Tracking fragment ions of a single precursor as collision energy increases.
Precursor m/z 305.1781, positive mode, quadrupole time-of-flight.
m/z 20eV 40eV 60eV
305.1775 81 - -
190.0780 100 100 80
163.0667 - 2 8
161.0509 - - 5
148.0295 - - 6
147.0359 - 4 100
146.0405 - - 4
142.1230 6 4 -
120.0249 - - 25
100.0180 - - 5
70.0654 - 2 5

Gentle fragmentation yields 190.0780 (C10H9FN3+) as the main ion, while stronger fragmentation makes 147.0359 (C8H4FN2+) the main ion.
- Adduct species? [M+H]+
- Write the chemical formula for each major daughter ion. 190.0780 C10H9FN3+; 147.0359 C8H4FN2+
- So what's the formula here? C16H21FN4O
- Which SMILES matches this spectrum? CC1(C)COCCN1CCNc1ncnc2ccc(F)cc12
